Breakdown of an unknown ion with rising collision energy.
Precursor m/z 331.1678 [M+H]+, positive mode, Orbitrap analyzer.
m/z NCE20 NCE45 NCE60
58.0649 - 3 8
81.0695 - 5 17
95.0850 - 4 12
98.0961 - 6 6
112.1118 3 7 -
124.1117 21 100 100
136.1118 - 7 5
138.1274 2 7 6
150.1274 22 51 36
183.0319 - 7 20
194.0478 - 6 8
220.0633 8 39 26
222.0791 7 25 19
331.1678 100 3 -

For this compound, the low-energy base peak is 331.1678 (C18H24ClN4+) and the high-energy base peak is 124.1117 (C8H14N+).
fragments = 222.0791 C11H13ClN3+, 220.0633 C11H11ClN3+, 150.1274 C10H16N+, 124.1117 C8H14N+, 95.0850 C7H11+, 81.0695 C6H9+
formula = C18H23ClN4
smiles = Clc1c(C)nc(N2CC(N3CC4CCCC4C3)C2)c(C#N)c1C
